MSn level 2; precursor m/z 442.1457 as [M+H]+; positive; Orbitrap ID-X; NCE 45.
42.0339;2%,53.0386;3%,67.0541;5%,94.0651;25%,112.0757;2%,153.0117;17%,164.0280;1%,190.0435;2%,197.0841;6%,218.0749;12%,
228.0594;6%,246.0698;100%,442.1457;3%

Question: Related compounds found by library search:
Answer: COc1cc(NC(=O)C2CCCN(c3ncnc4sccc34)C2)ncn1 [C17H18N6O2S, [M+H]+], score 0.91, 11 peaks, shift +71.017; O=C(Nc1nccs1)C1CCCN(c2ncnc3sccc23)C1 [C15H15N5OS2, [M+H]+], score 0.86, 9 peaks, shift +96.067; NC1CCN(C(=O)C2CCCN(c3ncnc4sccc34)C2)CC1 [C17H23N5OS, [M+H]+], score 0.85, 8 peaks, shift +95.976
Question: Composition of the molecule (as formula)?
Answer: C22H24ClN5OS
Question: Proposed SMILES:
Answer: O=C(C1CCCN(c2nc3cccnc3s2)C1)N1CCN(c2cccc(Cl)c2)CC1
Question: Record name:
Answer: 1-(3-CHLOROPHENYL)-4-(1-{[1,3]THIAZOLO[5,4-B]PYRIDIN-2-YL}PIPERIDINE-3-CARBONYL)PIPERAZINE
